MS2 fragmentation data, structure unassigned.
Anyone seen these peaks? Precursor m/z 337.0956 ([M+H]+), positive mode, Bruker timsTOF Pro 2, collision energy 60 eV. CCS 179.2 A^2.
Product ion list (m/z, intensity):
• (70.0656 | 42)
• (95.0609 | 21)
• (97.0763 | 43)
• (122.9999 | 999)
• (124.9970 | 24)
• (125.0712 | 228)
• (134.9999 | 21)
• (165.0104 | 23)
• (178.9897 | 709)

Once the [M+H]+ adduct is accounted for, M = 337.0956 - 1.0073 = 336.0883 Da.
With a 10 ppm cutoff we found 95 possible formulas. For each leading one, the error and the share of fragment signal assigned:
C16H17ClN2O4 +1.9 ppm, 99%
C15H17N2O5P +2.4 ppm, 99%
C13H19F2N2O2PS +3.1 ppm, 99%
C16H17ClN2O4 and C15H17N2O5P explain the fragments about equally well. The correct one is C16H17ClN2O4 (+1.9 ppm, RDBE 9).
Working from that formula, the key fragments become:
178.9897 C9H4ClO2+, loss of C7H14N2O2
125.0712 C6H9N2O+, loss of C10H9ClO3
122.9999 C7H4Cl+, loss of C9H14N2O4
97.0763 C5H9N2+, loss of C11H9ClO4
70.0656 C4H8N+, loss of C12H10ClNO4
Taken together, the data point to 4-(3-chloro-1-benzofuran-2-carbonyl)-1-(2-methoxyethyl)piperazin-2-one (C16H17ClN2O4; COCCN1CCN(C(=O)c2oc3ccccc3c2Cl)CC1=O).
